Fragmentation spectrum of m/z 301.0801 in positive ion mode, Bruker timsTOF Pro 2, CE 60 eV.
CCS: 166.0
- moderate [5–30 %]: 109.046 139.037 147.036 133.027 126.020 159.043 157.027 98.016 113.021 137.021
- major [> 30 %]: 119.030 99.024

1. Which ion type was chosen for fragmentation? [M+H]+
2. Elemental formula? C13H11F3N2O3
3. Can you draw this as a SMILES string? COc1cc(C(=O)NC(C)c2cc(F)c(F)c(F)c2)on1
